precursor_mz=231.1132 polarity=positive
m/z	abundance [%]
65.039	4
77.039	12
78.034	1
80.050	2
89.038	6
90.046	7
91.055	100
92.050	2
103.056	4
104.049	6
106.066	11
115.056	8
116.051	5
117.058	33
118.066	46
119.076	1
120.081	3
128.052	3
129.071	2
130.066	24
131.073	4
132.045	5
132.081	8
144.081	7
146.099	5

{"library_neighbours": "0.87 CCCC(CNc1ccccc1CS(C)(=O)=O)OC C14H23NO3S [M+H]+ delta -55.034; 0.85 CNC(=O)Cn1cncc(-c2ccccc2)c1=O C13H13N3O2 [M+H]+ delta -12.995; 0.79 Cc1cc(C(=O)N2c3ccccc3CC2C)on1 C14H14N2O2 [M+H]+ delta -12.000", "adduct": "[M+H-CH3OH]+", "candidate_formulas": "C7H18N8OS (-1.1 ppm), C14H18N2O3 (+1.5 ppm), C9H19ClN6O (+4.8 ppm), C14H21ClF2 (+8.2 ppm), C14H18F4 (-8.9 ppm); 13 CHNOPSFCl formulas within 10 ppm", "formula": "C14H18N2O3", "rdbe": "7", "smiles": "COC(=O)NCC(=O)N1CCCCc2ccccc21", "instrument": "Bruker timsTOF Pro 2", "collision_energy": "60 eV", "ccs": "149.2"}
